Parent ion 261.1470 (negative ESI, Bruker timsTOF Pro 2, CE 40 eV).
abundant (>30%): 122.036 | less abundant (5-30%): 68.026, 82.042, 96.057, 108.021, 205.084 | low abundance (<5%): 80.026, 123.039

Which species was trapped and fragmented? [M-H]-. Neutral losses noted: C4H8 (butene) to 205.084. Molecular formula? C12H18N6O. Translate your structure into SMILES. c1ncnn1CC(=O)Nc1cc(C)nn1C(C)(C)C. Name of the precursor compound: N-(1-tert-butyl-3-methyl-1H-pyrazol-5-yl)-2-(1H-1,2,4-triazol-1-yl)acetamide.
